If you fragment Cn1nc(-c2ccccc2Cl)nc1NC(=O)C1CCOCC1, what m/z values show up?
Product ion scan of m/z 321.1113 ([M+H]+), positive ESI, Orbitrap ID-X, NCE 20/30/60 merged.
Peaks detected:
42.0337 2 C2H4N+
43.0177 3 C2H3O+
55.0540 2 C4H7+
57.0696 6 C4H9+
67.0539 9 C5H7+
72.0553 3
85.0645 6 C5H9O+
125.0149 4 C7H6Cl+
138.0104 2
153.0099 17
153.0216 2
167.0369 11
198.0527 5
208.0525 5
209.0590 100 C9H10ClN4+
235.0390 2 C10H8ClN4O+
276.0906 9 C14H15ClN3O+
304.0856 3 C15H15ClN3O2+
321.1117 39 C15H18ClN4O2+
